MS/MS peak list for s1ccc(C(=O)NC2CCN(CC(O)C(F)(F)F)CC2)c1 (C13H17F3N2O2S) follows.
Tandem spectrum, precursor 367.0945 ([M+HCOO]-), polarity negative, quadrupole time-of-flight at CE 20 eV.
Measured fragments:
| ProductMz | Relative intensity |
| :--- | :--- |
| 321.0903 | 100 |
| 251.0861 | 70 |
| 322.0982 | 4 |
| 68.9965 | 2 |
Collision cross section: 175.4
